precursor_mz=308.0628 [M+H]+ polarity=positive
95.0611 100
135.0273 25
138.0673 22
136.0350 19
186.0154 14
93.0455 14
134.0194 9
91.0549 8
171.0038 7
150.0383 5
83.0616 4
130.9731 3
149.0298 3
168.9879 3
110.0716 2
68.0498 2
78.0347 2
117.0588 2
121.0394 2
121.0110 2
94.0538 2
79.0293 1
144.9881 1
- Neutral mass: 307.0546
- Molecular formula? C14H14ClN3OS
- Major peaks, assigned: 186.0154 C8H9ClNS+; 136.0350 C8H8S+; 135.0273 C8H7S+; 95.0611 C5H7N2+; 93.0455 C5H5N2+
- Groups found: amide; thiophene; aryl chloride
- Resolved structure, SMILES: Cc1cnc(C(=O)NC2CCCc3sc(Cl)cc32)cn1
- MS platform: Bruker timsTOF Pro 2
- Collision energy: 60 eV
- Collision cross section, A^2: 181.8
